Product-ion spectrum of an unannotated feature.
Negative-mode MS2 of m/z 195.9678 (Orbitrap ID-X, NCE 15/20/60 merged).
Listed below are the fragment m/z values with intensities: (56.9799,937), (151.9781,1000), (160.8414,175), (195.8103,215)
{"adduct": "[M-H]-", "formula": "C5H2F3NO2S", "groups": "carboxylic acid; trifluoromethyl", "smiles": "O=C(O)c1cc(C(F)(F)F)ns1"}
